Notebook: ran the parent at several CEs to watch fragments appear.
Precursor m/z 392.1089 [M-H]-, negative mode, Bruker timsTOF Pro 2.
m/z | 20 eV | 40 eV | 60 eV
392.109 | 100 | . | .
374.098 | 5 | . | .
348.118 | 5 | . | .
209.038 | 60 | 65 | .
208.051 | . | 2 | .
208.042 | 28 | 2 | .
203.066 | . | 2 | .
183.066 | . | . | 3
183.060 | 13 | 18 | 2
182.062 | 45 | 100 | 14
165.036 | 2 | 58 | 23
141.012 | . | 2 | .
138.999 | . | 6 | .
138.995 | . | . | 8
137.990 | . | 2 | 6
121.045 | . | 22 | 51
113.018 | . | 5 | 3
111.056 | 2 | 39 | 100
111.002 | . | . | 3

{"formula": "C18H20FN3O4S", "smiles": "CC(C)C(=O)Nc1nc(CC(=O)NC(Cc2ccc(F)cc2)C(=O)O)cs1"}
